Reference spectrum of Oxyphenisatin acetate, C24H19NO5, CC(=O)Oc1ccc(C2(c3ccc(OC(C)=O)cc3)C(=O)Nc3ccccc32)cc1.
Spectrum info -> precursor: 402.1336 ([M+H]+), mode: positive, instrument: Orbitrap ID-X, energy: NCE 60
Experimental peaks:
MAJOR, > 30 %: 224.0708 | MODERATE, 5–30 %: 196.0757 | MINOR, ≤ 5 %: 197.0597,207.0676
